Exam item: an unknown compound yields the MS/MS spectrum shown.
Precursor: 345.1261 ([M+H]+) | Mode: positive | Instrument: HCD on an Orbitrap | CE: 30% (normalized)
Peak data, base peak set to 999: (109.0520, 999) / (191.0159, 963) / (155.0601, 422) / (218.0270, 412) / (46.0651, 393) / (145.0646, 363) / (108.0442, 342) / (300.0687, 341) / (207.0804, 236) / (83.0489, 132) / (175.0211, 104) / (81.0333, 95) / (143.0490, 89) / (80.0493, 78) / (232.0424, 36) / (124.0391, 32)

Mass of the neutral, [M+H]+ basis: 345.1261 - 1.0073 = 344.1188 Da
Mass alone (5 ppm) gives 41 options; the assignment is C18H20N2O3S, error -1.9 ppm, RDBE 10.
The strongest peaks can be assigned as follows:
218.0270 C11H8NO2S+, loss of C7H13NO
191.0159 C10H7O2S+, loss of C8H14N2O
109.0520 C6H7NO+, loss of C12H14NO2S
108.0442 C6H6NO+, loss of C12H15NO2S
46.0651 C2H8N+, loss of C16H13NO3S
Substructure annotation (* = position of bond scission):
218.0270 *CNS(=O)(=O)c1ccc2ccccc2c1
191.0159 *S(=O)(=O)c1ccc2ccccc2c1
Solution: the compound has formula C18H20N2O3S and SMILES CN(C)C(CNS(=O)(=O)c1ccc2ccccc2c1)c1ccco1.
